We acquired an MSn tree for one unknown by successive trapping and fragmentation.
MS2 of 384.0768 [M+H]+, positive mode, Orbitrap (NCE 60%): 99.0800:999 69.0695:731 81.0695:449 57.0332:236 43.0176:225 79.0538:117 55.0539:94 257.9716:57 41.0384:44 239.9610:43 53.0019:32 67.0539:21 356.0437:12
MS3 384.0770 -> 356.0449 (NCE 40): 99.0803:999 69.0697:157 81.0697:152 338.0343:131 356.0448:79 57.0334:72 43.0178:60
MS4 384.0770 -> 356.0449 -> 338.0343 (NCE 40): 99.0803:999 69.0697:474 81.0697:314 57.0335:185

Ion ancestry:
C18H20Cl2NO4+ -(C2H4)-> C16H16Cl2NO4+ -(H2O)-> C16H14Cl2NO3+
Molecular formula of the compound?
C18H19Cl2NO4
Compound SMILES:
CCOC(=O)c1cn(CC2CCOCC2)c2cc(Cl)cc(Cl)c2c1=O
